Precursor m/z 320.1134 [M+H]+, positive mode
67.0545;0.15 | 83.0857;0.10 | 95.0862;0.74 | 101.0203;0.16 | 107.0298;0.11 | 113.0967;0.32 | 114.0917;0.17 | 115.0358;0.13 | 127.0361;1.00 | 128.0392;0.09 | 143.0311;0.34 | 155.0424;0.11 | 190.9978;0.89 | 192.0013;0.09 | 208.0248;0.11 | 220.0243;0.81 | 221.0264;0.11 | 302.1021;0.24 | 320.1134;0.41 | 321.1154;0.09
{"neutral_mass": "319.1054", "formula": "C14H19F2NO3S", "precursor_ion": "C14H20F2NO3S+", "fragments": "302.1021 C14H18F2NO2S+, 220.0243 C8H8F2NO2S+, 190.9978 C7H5F2O2S+, 127.0361 C7H5F2+, 114.0917 C6H12NO+, 113.0967 C7H13O+, 95.0862 C7H11+, 67.0545 C5H7+", "rdbe": "5", "smiles": "Cc1cc(F)c(S(=O)(=O)NC(C)CC2CCOC2)cc1F", "instrument": "Bruker timsTOF Pro 2", "collision_energy": "stepped 20/40/60 eV", "ccs": "163.7"}
